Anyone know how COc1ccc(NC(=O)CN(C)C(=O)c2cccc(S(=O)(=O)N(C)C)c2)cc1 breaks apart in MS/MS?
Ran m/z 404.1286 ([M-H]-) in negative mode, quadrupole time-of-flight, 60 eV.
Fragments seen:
mz,intensity,formula
64.970,4,HO2S-
78.035,21,C5H4N-
106.029,26,C6H4NO-
107.038,9,C6H5NO-
108.013,19,C2H6NO2S-
132.046,36,C8H6NO-
134.025,100,C7H4NO2-
146.025,4,C8H4NO2-
146.061,8,C9H8NO-
161.049,6,C9H7NO2-
177.998,13,C8H4NO2S-
192.013,3,C9H6NO2S-
193.019,2,
196.008,23,C8H6NO3S-
204.055,3,
262.038,3,
